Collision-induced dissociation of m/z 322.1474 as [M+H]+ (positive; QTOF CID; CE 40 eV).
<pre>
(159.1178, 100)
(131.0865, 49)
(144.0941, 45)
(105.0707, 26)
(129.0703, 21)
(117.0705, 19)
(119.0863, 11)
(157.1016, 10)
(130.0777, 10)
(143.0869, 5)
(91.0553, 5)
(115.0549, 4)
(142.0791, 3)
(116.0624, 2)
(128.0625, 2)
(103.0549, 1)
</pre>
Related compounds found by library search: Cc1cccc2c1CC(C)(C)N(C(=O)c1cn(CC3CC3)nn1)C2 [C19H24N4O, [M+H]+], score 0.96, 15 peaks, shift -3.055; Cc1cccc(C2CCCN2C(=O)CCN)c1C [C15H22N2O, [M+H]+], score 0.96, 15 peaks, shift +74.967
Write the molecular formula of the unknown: C17H23NO3S
Fragment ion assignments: 159.1178 C12H15+, 144.0941 C11H12+, 131.0865 C10H11+, 129.0703 C10H9+, 105.0707 C8H9+
Proposed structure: CC1(C)Cc2c(C)cccc2CN1C(=O)CS(=O)(=O)C1CC1
